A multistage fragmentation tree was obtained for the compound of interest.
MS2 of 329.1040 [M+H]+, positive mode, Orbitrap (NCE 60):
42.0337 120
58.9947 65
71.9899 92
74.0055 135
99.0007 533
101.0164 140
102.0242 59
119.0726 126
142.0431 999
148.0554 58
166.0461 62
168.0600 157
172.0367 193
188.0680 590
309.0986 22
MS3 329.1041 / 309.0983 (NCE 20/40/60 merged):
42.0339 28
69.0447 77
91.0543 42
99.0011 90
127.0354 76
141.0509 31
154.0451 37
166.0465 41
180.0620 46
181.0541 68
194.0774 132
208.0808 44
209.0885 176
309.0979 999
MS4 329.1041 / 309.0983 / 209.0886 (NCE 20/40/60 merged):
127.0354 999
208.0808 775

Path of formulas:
C14H16F3N4S+, minus FH gives C14H15F2N4S+, minus C3H4N2S gives C11H11F2N2+
formula: C14H15F3N4S
smiles: Cc1nnc(N2CCN(c3cccc(C(F)(F)F)c3)CC2)s1
